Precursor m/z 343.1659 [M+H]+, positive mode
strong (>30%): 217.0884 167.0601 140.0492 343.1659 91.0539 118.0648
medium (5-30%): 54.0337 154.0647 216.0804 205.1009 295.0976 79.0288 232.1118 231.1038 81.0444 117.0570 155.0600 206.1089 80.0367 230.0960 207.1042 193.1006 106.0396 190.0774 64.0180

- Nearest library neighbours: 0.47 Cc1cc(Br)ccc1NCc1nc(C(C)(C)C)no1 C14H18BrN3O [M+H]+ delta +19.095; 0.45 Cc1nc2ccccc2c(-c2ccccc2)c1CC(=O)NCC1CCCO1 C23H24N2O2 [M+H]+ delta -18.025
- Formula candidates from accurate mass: C10H24FN6O4P (+1.6 ppm), C20H18N6 (-2.0 ppm), C9H20F2N8O4 (+3.1 ppm); 28 CHNOPSFCl formulas within 5 ppm
- From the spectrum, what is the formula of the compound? C20H18N6
- Seeing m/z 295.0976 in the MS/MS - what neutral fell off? CH8N2
- Predicted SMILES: Cc1ccc(-c2nc3c(N)nnc(N)c3nc2-c2ccc(C)cc2)cc1
- MS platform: Orbitrap ID-X
- Energy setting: NCE 75
